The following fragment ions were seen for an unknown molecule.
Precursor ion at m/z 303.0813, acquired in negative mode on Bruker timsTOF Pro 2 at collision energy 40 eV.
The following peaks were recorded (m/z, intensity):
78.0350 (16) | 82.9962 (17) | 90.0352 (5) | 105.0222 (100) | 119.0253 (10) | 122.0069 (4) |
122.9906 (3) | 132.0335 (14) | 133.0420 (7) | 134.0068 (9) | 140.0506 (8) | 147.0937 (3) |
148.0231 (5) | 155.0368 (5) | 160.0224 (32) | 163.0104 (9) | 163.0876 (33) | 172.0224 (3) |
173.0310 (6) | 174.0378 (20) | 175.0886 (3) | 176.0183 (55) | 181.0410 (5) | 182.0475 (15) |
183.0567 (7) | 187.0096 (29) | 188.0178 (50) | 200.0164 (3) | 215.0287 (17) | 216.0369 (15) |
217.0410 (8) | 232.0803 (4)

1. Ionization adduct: [M-H]-
2. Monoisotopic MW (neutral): 304.0882
3. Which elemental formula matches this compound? C15H16N2O3S
4. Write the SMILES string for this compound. CC(C)N(Cc1cccs1)C(=O)c1cccc(C(=O)O)n1
